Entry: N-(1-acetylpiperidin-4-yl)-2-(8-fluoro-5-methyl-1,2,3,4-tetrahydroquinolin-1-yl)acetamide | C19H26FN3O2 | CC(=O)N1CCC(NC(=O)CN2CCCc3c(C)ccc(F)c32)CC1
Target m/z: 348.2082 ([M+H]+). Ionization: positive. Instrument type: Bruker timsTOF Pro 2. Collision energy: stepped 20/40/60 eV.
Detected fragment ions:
348.209 34
178.103 100
163.080 10
162.072 8
158.097 3
150.072 6
149.065 2
148.057 3
135.049 5
Collision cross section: 177.2
